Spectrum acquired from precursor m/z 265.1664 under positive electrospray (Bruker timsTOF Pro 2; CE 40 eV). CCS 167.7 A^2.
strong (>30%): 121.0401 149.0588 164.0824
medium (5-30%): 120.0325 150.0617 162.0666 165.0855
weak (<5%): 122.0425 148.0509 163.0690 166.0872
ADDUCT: [M+H]+
NEUTRAL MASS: 264.1586
CANDIDATE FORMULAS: C13H20N4O2 (+1.9 ppm), C13H28OS2 (+3.7 ppm), C8H21ClN8 (+5.1 ppm), C12H24O6 (+6.9 ppm); 7 CHNOPSFCl formulas within 10 ppm
FORMULA: C13H20N4O2
FRAGMENTS: 164.0824 C8H10N3O+, 162.0666 C8H8N3O+, 121.0401 C6H5N2O+
SMILES: COC1(C)CN(C(=O)Nc2ccc(N(C)C)nc2)C1
NAME: N-[6-(dimethylamino)pyridin-3-yl]-3-methoxy-3-methylazetidine-1-carboxamide
